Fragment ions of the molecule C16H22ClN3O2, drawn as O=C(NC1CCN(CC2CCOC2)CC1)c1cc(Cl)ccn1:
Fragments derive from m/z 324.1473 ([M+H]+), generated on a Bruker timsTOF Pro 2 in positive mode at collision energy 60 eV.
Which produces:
M/Z	Height	Annotation
209.0465	2.3	C10H10ClN2O+
139.9903	11.6	C6H3ClNO+
139.0868	2.4	C7H11N2O+
139.0065	12.0	C6H4ClN2+
111.9952	35.4	C5H3ClN+
98.0967	100.0	C6H12N+
96.0812	13.1	C6H10N+
83.0732	7.2	C5H9N+
83.0495	9.8	C5H7O+
82.0657	6.4	C5H8N+
81.0570	2.2	C5H7N+
70.0656	35.7	C4H8N+
69.0703	3.0	C5H9+
